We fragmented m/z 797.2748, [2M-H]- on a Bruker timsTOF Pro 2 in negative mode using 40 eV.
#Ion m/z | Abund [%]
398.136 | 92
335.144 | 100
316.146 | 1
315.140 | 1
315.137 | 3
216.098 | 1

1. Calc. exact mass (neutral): 399.1417
2. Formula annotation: C21H22FN3O2S
3. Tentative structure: CS(=O)Cc1cccc(C(=O)N2CCC(c3nc4c(F)cccc4[nH]3)CC2)c1
